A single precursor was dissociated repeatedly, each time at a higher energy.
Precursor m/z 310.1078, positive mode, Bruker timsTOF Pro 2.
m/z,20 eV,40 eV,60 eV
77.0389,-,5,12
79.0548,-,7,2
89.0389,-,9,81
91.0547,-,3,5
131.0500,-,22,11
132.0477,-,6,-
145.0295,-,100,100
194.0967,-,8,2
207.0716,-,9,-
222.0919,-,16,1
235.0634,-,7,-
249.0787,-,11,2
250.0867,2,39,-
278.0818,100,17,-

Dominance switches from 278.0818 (C17H12NO3+) to 145.0295 (C9H5O2+) across the collision energy range.
adduct: [M+H]+
formula: C18H15NO4
name: methyl 3-(1-benzofuran-2-amido)-4-methylbenzoate
smiles: COC(=O)c1ccc(C)c(NC(=O)c2cc3ccccc3o2)c1
